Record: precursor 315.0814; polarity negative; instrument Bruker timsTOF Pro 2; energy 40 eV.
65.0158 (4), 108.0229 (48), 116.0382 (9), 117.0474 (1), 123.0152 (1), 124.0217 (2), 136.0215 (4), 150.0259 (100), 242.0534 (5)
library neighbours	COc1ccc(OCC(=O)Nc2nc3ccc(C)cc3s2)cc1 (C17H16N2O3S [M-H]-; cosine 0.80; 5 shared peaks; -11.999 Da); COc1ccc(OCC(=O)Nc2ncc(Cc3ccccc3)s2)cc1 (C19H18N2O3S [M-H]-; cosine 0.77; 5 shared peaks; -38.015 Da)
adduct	[M-H]-
neutral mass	316.0882
formula	C16H16N2O3S
rdbe	10
smiles	COc1ccc(OCC(=O)Nc2sc(C)c(C)c2C#N)cc1
